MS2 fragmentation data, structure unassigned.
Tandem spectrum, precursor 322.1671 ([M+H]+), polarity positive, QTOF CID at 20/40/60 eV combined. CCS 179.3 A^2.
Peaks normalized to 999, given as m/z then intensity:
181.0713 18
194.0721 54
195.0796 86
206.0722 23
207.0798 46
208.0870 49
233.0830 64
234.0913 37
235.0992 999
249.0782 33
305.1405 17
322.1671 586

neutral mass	321.1590
precursor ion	C18H20N5O+
fragments	235.0992 C14H11N4+, 233.0830 C14H9N4+, 208.0870 C13H10N3+, 194.0721 C12H8N3+
formula	C18H19N5O
smiles	C(Nc1cc(C)c(C#N)c2nc3ccccc3n12)C(C)(C)C(N)=O
